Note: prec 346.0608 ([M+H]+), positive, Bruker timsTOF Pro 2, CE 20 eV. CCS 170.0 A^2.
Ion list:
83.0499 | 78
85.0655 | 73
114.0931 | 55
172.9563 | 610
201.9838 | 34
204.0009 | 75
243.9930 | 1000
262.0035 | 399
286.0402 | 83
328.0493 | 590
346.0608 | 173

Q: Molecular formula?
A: C15H17Cl2NO4
Q: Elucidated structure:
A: O=C(O)CCN(C(=O)c1cc(Cl)ccc1Cl)C1CCOCC1
